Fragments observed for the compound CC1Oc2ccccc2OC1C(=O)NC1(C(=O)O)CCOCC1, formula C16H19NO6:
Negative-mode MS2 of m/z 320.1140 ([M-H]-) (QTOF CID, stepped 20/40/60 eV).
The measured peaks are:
- High [over 30%]: 109.0291 [C6H5O2-] 320.1135 [C16H18NO6-] 144.0665 [C6H10NO3-] 108.0212 [C6H4O2-]
- Mid [5 to 30%]: 212.0927 [C10H14NO4-]
- Low [up to 5%]: 168.1032 [C9H14NO2-] 192.1034 [C11H14NO2-] 175.0406 [C10H7O3-]
Ion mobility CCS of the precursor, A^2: 177.8
